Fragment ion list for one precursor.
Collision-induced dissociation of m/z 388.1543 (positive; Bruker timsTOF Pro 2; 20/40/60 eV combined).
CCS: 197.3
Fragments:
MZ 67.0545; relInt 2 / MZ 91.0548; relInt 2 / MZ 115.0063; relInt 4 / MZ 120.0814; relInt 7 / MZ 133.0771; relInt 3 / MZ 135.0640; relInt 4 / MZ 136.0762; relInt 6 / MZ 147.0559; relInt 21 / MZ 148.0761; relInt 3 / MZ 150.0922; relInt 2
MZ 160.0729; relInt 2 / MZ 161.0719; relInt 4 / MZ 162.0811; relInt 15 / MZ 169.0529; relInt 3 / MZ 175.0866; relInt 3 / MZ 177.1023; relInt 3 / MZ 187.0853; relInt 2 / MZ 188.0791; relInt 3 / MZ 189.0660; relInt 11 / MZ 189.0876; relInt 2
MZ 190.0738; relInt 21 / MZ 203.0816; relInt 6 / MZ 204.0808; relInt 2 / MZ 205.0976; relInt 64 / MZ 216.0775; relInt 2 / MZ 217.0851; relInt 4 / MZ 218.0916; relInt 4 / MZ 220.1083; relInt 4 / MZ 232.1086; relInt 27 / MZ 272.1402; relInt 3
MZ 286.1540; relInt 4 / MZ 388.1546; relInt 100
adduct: [M+H]+
precursor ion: C19H23ClN5O2+
fragments: 232.1086 C12H14N3O2+; 205.0976 C11H13N2O2+; 189.0660 C10H9N2O2+
formula: C19H22ClN5O2
smiles: Cc1noc2nc(C(C)C)cc(C(=O)N3CCC(n4cc(Cl)cn4)CC3)c12
